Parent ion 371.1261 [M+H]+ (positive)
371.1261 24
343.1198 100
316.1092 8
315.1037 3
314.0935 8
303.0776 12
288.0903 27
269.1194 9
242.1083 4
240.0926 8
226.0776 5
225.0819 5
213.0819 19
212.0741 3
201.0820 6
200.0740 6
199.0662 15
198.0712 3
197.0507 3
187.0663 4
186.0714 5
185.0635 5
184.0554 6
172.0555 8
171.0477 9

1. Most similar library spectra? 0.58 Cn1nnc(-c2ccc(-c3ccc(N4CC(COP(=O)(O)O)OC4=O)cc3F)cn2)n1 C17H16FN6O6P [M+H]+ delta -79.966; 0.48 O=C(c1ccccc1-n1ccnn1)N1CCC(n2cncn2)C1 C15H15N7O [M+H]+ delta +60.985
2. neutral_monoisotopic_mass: 370.1190
3. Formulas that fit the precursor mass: C17H15FN6O3 (-0.4 ppm), C17H23O7P (+1.8 ppm), C14H24F2N2O3S2 (-2.2 ppm), C13H24Cl2N4O4 (+3.7 ppm), C22H20F2OS (-4.0 ppm); 60 CHNOPSFCl formulas within 5 ppm
4. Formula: C17H15FN6O3
5. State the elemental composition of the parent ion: C17H16FN6O3+
6. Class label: Pyridines and derivatives / Phenylpyridines
7. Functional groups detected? alcohol; carbamate; benzene ring; pyridine; aryl fluoride
8. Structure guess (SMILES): Cn1nnc(-c2ccc(-c3ccc(N4CC(CO)OC4=O)cc3F)cn2)n1
9. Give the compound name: Tedizolid
10. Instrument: Orbitrap ID-X
11. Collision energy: merged NCE 20/30/60
